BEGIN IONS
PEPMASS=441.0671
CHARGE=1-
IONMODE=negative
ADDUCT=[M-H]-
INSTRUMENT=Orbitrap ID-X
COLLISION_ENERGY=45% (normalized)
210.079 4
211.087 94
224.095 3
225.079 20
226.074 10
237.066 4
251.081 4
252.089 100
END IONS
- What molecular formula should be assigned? C22H19ClN2O4S
- Which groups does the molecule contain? lactam, aniline nitrogen, sulfonamide, benzene ring, aryl chloride
- Identify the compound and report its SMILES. Cc1ccc2c(c1)N(C)C(=O)c1cc(NS(=O)(=O)Cc3ccccc3Cl)ccc1O2
